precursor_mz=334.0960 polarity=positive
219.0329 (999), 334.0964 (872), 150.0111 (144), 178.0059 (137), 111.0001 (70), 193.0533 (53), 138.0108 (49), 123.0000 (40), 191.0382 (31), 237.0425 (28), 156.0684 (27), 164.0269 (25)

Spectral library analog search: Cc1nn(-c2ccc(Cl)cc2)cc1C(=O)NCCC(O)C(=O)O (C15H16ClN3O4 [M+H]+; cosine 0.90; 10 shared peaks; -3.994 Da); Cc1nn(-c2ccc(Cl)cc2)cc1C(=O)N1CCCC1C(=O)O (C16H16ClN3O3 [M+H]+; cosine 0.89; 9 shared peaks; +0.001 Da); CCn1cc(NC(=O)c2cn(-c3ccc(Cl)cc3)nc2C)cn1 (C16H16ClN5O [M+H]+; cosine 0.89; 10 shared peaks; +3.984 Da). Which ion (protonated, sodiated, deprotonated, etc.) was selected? [M+H]+. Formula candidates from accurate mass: C9H15F4N5O2S (+1.4 ppm), C16H16ClN3O3 (+2.1 ppm), C15H16N3O4P (+2.6 ppm), C9H10F3N9O2 (-6.7 ppm), C15H13F2N5S (+8.3 ppm); 76 CHNOPSFCl formulas within 10 ppm. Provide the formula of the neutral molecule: C16H16ClN3O3. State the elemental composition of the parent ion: C16H17ClN3O3+. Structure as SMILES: Cc1nn(-c2ccc(Cl)cc2)cc1C(=O)N(CC(=O)O)C1CC1. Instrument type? Bruker timsTOF Pro 2. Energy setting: stepped 20/40/60 eV. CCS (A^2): 179.7.
